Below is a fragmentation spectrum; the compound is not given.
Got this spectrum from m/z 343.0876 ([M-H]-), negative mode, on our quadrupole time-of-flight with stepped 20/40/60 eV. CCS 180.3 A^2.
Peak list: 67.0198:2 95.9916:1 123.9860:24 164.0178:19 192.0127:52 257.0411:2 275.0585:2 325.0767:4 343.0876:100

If [M-H]- is correct, the neutral compound is 343.0876 + 1.0073 = 344.0949 Da.
Taking C16H16N4O3S from the 95 candidates at 10 ppm (+1.6 ppm error, RDBE 11).
What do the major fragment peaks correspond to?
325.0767 C16H13N4O2S-, loss of water (H2O)
192.0127 C9H6NO2S-, loss of C7H9N3O
164.0178 C8H6NOS-, loss of C8H9N3O2
123.9860 C5H2NOS-, loss of C11H13N3O2
Fragments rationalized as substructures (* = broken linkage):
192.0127 *c1sccc1NC(=O)c1ccoc1
164.0178 *CCCNC(=O)c1sccc1*
Formula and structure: C16H16N4O3S; O=C(Nc1ccsc1C(=O)NCCCn1ccnc1)c1ccoc1
